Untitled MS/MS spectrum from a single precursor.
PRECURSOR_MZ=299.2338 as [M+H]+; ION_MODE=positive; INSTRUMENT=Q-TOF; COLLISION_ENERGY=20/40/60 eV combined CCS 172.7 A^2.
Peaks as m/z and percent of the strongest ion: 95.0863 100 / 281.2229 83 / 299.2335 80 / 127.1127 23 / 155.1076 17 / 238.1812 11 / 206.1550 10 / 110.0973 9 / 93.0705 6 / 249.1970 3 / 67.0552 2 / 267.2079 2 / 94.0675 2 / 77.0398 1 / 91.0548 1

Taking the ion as [M+H]+, the neutral mass is 299.2338 - 1.0073 = 298.2265 Da.
Q: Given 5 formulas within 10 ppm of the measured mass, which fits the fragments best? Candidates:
C16H30N2O3 +3.0 ppm, 93%
C14H27FN6 -5.4 ppm, 49%
C9H27FN8O2 +8.1 ppm, 37%
m/z 281.2229 unexplained by C14H27FN6; explained by C16H30N2O3 as C16H29N2O2+.
best_formula=C16H30N2O3 ppm_error=+3.0 rdbe=3
Assign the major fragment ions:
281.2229 C16H29N2O2+, loss of water (H2O)
238.1812 C14H24NO2+, loss of C2H7NO
206.1550 C13H20NO+, loss of C3H11NO2
155.1076 C9H15O2+, loss of C7H16N2O
127.1127 C8H15O+, loss of C8H16N2O2
110.0973 C7H12N+, loss of C9H19NO3
95.0863 C7H11+, loss of C9H20N2O3
Observed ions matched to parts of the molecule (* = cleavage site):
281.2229 *C1(CNC(=O)C2(CCOC)CCCC2)CCN(C)CC1
155.1076 *C(=O)C1(CCOC)CCCC1
127.1127 *C1(CCOC)CCCC1
110.0973 *CC1(*)CCN(C)CC1
Assigned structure COCCC1(C(=O)NCC2(O)CCN(C)CC2)CCCC1; molecular formula C16H30N2O3.
